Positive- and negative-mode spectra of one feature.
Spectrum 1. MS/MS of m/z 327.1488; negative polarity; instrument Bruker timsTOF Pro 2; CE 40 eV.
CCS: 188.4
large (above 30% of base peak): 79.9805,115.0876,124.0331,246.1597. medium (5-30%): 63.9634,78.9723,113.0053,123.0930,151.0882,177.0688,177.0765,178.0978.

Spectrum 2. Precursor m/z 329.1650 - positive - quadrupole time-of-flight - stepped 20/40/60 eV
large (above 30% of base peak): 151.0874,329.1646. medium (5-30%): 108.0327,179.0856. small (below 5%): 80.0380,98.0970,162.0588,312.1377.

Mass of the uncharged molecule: 328.1561 from 327.1488 as [M-H]-, 328.1577 from 329.1650 as [M+H]+.
1. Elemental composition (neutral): C14H24N4O3S
2. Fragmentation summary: from the [M+H]+ precursor, 151.0874 C8H11N2O+, 108.0327 C5H4N2O+
3. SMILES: O=S(N)(=O)CC1CCCN(C(=O)c2cc(CC(C)C)n[nH]2)C1
